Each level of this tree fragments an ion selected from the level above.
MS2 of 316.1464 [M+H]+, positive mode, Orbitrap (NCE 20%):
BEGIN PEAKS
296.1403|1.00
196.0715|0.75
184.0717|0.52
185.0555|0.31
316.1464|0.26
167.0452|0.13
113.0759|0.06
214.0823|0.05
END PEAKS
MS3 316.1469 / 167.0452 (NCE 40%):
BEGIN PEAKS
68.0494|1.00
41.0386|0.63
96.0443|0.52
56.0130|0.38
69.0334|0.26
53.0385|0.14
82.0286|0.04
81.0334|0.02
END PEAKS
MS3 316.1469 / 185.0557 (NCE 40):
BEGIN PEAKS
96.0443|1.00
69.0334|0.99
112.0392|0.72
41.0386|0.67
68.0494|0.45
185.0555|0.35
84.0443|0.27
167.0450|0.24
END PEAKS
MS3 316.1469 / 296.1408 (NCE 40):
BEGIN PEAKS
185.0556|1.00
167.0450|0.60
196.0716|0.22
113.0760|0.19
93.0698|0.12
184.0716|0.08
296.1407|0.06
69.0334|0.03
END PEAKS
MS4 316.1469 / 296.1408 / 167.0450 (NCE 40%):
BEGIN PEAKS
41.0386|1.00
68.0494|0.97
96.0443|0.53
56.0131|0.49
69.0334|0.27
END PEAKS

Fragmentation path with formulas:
C14H20F2N3O3+, minus C7H13F2N gives C7H7N2O3+
C14H20F2N3O3+, minus FH gives C14H19FN3O3+, minus C7H12FN gives C7H7N2O3+
1. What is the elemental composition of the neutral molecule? C14H19F2N3O3
2. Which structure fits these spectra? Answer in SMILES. O=C1NC(=O)C2CN(C(=O)NCC3CCCCC3(F)F)CC12
